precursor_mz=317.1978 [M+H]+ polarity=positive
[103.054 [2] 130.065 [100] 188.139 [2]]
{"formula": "C17H24N4O2", "fragments": "130.065 C9H8N+", "smiles": "CN(CC(N)=O)CC1CN(Cc2cccc3[nH]ccc23)CCO1", "instrument": "Bruker timsTOF Pro 2", "collision_energy": "40 eV", "ccs": "174.5"}
